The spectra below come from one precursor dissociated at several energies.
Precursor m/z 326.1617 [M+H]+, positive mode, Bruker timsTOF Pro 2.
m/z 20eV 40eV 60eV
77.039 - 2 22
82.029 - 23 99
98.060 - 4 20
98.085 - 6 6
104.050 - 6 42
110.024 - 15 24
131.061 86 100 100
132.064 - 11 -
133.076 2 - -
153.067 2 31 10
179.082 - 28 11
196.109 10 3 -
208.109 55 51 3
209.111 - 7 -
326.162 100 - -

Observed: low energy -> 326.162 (C17H20N5O2+) base peak; high energy -> 131.061 (C8H7N2+) base peak.
Fragments	208.109 C10H14N3O2+; 196.109 C9H14N3O2+; 179.082 C9H11N2O2+; 153.067 C7H9N2O2+; 131.061 C8H7N2+; 110.024 C5H4NO2+; 98.060 C5H8NO+; 82.029 C4H4NO+
Formula	C17H19N5O2
Smiles	Cc1cc(C(=O)N2CCN(Cc3nc4ccccc4[nH]3)CC2)on1
